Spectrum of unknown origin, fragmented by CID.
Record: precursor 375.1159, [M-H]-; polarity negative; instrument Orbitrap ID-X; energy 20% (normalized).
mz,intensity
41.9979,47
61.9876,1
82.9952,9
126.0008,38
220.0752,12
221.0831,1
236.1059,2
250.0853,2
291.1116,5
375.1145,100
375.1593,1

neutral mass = 376.1245
fragments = 291.1116 C18H15N2O2-; 220.0752 C15H10NO-; 126.0008 C5H4NOS-; 82.9952 C4H3S-; 41.9979 CNO-
formula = C22H20N2O2S
groups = amide; methoxy; benzene ring; indole; thiophene
smiles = COc1ccc(C(CNC(=O)c2cccs2)c2c[nH]c3ccccc23)cc1
